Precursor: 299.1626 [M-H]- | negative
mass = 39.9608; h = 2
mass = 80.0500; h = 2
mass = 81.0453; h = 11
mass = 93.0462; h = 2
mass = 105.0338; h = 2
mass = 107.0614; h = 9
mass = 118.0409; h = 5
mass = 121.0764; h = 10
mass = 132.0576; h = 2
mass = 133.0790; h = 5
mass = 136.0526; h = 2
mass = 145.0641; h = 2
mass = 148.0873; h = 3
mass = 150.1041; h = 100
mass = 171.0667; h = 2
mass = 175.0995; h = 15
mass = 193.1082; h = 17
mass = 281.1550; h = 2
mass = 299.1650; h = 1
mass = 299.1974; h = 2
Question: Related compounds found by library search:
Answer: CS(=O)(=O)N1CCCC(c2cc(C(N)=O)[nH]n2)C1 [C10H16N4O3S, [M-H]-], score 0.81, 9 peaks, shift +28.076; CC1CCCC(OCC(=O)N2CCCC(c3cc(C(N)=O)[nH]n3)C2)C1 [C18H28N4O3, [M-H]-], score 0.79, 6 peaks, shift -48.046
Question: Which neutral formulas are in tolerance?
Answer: C15H20N6O (+0.1 ppm), C20H22F2 (+3.1 ppm), C10H26FN4O3P (-9.3 ppm); 22 CHNOPSFCl formulas within 10 ppm
Question: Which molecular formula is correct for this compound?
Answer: C15H20N6O
Question: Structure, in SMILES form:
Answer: Cc1cnc(CN2CCCC(c3cc(C(N)=O)[nH]n3)C2)cn1
Question: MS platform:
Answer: Bruker timsTOF Pro 2
Question: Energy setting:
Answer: 40 eV
Question: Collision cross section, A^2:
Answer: 182.2
